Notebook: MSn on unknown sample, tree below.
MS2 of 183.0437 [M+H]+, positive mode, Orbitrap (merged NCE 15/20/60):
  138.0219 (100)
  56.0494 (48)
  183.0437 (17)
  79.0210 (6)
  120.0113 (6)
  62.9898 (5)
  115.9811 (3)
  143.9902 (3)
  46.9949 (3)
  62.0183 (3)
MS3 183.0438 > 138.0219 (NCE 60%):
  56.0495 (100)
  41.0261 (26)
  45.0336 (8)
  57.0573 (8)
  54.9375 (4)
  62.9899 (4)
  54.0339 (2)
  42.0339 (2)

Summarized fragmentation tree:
C4H11N2O4S+ -(CH3NO)-> C3H8NO3S+
What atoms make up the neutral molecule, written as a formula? C4H10N2O4S
Which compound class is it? Organic sulfonic acids and derivatives / Organosulfonic acids and derivatives
Enter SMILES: NC(=O)CNCCS(=O)(=O)O
